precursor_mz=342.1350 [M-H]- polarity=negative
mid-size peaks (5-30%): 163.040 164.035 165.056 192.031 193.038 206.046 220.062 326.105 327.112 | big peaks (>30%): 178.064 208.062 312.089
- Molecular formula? C19H21NO5
- Parent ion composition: C19H20NO5-
- Identify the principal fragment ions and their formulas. 327.112 C18H17NO5-; 312.089 C17H14NO5-; 220.062 C11H10NO4-; 208.062 C10H10NO4-; 206.046 C10H8NO4-; 178.064 C10H10O3-; 165.056 C9H9O3-; 163.040 C9H7O3-
- Can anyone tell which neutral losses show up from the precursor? CH3 (a methyl radical) to 327.112
- Degree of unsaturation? 10
- Structural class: Phenylpropanoids and polyketides / Cinnamic acids and derivatives
- Identify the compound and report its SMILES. COc1cc(C=CC(=O)NCCc2ccc(O)cc2)cc(OC)c1O
- Compound: N-Trans-Sinapoyltyramine
- From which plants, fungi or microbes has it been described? Raphanus sativus, Lindera glauca
- Which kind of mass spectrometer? Orbitrap ID-X
- Collision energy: NCE 45%
